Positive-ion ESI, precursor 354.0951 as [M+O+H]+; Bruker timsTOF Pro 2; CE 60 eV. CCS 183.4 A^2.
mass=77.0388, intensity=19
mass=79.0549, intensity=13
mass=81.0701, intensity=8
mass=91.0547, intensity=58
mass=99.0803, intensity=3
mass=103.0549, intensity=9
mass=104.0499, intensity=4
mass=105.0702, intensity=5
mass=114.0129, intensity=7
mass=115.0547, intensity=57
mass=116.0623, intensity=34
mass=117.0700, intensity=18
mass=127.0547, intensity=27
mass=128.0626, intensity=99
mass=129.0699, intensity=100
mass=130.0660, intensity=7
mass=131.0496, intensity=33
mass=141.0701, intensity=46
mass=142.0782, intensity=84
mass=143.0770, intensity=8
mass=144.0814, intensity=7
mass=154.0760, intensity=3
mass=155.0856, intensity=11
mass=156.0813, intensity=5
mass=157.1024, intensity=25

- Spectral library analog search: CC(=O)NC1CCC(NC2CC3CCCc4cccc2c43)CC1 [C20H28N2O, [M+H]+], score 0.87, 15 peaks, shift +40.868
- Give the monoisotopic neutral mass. 337.0919
- Which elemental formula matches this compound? C15H19N3O2S2
- Assign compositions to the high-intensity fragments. 142.0782 C11H10+; 129.0699 C10H9+; 128.0626 C10H8+; 115.0547 C9H7+; 91.0547 C7H7+
- Anyone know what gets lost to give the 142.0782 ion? C4H10N3O3S2
- Hydrogen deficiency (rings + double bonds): 8
- Inferred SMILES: CN(c1nncs1)S(=O)(=O)c1ccc(C2CCCCC2)cc1
